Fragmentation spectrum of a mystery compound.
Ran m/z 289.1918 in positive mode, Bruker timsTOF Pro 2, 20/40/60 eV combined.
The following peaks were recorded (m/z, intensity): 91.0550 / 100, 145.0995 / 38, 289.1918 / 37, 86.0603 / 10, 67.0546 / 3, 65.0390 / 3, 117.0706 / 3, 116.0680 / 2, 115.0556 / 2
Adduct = [M+H]+
Neutral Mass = 288.1838
Precursor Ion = C17H25N2O2+
Fragments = 145.0995 C11H13+; 91.0550 C7H7+; 86.0603 C4H8NO+
Formula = C17H24N2O2
Rdbe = 7
Groups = amide, tertiary amine, benzene ring, morpholine
Smiles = CNC(=O)C1CN(CC2(c3ccccc3)CCC2)CCO1
Name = N-methyl-4-[(1-phenylcyclobutyl)methyl]morpholine-2-carboxamide
